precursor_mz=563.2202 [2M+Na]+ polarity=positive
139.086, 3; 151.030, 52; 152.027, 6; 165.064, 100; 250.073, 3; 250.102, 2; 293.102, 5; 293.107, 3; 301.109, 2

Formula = C11H18N4O2S
Fragments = 165.064 C6H10N2NaO2+, 152.027 C6H6N3S+, 151.030 C5H8N2NaS+
Smiles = Cc1nc(NC(=O)NCC(C)(C)C(N)=O)sc1C
Instrument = Bruker timsTOF Pro 2
Collision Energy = 60 eV
Ccs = 245.2
